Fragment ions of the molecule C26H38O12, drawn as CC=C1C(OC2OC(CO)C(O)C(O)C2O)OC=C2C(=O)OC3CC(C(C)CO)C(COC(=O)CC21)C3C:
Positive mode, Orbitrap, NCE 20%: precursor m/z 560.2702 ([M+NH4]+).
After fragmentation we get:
idx;ProductMz;Rel. Int.
1;95.0856;56
2;123.1171;3
3;135.1170;43
4;151.0392;99
5;151.1119;9
6;153.1276;86
7;171.1384;3
8;193.0500;21
9;211.0607;100
10;333.1704;3
11;345.1700;9
12;363.1808;37
